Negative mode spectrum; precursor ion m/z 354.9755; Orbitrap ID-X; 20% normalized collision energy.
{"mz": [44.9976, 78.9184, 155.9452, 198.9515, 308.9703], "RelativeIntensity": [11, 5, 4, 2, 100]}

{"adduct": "[M+HCOO]-", "neutral_mass": "309.9775", "formula": "C12H11BrN2OS", "precursor_ion": "C13H12BrN2O3S-", "fragments": "308.9703 C12H10BrN2OS-; 155.9452 C5H3BrN-; 78.9184 Br-", "neutral_losses": "CH2O2 (formic acid from the adduct) to 308.9703", "groups": "amide, pyridine, thiophene, aryl bromide", "smiles": "O=C(NCCc1cccs1)c1cncc(Br)c1"}
